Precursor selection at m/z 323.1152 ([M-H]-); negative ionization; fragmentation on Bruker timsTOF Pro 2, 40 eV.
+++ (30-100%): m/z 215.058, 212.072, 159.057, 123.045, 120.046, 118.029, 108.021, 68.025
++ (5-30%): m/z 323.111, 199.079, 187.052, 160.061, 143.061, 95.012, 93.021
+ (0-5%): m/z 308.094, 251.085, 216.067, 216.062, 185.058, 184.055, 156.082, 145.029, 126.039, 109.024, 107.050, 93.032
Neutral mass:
324.1222
Which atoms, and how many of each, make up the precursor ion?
C17H15N4O3-
What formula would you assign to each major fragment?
215.058 C10H7N4O2-, 212.072 C13H10NO2-, 120.046 C7H6NO-
What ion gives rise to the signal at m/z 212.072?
C13H10NO2-
Proposed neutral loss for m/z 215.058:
C7H8O
Neutral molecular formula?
C17H16N4O3
Calculate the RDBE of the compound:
12
Substructures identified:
amide, methoxy, benzene ring
Output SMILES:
COc1ccccc1Oc1ccc(CNC(=O)c2c[nH]nn2)cc1
Which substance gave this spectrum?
N-{[4-(2-methoxyphenoxy)phenyl]methyl}-1H-1,2,3-triazole-4-carboxamide
